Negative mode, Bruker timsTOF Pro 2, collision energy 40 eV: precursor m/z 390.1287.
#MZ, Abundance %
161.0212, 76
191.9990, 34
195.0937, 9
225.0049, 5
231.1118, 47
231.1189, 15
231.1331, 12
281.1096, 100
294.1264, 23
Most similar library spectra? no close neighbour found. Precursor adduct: [M+HCOO]-. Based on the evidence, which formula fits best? C15H18F3N3O3. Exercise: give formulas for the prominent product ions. 294.1264 C14H17FN3O3-; 281.1096 C14H15F2N2O2-; 231.1118 C11H14F3N2-. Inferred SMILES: NC(=O)NCC1CCCCN1C(=O)c1ccc(OC(F)F)cc1F. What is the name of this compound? ({1-[4-(difluoromethoxy)-2-fluorobenzoyl]piperidin-2-yl}methyl)urea.
